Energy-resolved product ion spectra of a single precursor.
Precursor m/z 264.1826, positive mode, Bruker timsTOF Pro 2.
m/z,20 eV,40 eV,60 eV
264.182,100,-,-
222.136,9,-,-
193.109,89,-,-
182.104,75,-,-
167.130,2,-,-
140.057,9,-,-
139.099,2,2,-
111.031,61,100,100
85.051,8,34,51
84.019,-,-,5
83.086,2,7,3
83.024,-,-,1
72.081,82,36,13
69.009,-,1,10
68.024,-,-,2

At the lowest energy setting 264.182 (C13H22N5O+) is the base peak; at the highest, 111.031 (C3H3N4O+) is.
Adduct	[M+H]+
Fragments	193.109 C9H13N4O+; 182.104 C7H12N5O+; 111.031 C3H3N4O+; 85.051 C2H5N4+; 72.081 C4H10N+; 69.009 C2HN2O+
Formula	C13H21N5O
Smiles	CC1CC1NC(=O)Nc1ncn(C2CCCCC2)n1
